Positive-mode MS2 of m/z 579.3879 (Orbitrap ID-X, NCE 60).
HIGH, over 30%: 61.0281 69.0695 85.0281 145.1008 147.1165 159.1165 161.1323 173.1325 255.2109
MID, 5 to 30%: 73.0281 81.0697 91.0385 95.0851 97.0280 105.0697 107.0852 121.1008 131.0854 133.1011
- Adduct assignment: [M+H]+
- Molecular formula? C33H54O8
- Structure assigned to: TIMOSAPONIN A1
- Structure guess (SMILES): CC1CCC2(OC1)OC1CC3C4CCC5CC(OC6OC(CO)C(O)C(O)C6O)CCC5(C)C4CCC3(C)C1C2C
- Taxonomic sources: Anemarrhena asphodeloides, Solanum melongena and others
